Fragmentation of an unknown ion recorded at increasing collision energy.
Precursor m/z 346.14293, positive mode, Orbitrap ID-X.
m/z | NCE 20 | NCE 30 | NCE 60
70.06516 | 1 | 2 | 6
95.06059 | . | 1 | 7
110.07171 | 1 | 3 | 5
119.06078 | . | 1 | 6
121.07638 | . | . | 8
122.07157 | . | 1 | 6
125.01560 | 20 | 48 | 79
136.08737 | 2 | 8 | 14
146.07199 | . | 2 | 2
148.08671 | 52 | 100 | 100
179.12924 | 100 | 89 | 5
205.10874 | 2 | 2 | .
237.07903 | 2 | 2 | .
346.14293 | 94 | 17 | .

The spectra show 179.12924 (C9H15N4+) as the strongest signal at low energy, with 148.08671 (C8H10N3+) taking its place at high energy.
State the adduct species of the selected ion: [M+H]+. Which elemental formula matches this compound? C17H20ClN5O. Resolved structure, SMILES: Cc1ccc(N2CC(N(C)C(=O)NCc3ccc(Cl)cc3)C2)nn1.
